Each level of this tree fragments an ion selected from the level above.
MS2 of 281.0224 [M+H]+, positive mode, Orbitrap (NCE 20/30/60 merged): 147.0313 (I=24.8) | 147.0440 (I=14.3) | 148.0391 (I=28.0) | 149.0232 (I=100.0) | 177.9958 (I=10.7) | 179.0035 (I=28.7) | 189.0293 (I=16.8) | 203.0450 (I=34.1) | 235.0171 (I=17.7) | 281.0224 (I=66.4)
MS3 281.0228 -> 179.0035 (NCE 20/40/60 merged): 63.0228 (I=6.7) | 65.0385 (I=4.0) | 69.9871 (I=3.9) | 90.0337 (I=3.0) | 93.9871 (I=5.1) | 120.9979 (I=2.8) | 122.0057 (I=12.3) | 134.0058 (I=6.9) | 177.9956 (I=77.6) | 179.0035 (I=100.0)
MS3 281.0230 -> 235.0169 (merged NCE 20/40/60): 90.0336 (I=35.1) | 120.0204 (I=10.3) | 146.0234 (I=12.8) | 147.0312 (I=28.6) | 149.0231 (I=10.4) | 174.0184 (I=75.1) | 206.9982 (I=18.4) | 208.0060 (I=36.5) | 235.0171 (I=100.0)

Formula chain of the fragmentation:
C11H9N2O5S+ -(CH2O2)-> C10H7N2O3S+
Question: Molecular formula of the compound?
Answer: C11H8N2O5S
Question: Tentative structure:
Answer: O=C(O)CSc1nnc(-c2ccc3c(c2)OCO3)o1
